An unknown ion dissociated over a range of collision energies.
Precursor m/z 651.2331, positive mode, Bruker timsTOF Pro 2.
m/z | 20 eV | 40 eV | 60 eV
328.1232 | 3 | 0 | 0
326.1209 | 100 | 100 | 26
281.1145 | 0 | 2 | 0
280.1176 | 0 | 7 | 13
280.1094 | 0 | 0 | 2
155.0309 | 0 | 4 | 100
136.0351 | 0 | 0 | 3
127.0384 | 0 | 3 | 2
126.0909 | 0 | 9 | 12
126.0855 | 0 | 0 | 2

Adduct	[2M+H]+
Fragments	126.0909 C7H12NO+
Formula	C16H17F2NO4
Smiles	O=C(c1ccc(C(F)F)cc1)N1CC2COCCC2(C(=O)O)C1
Name	(3aS,7aS)-2-[4-(difluoromethyl)benzoyl]-octahydropyrano[3,4-c]pyrrole-7a-carboxylic acid
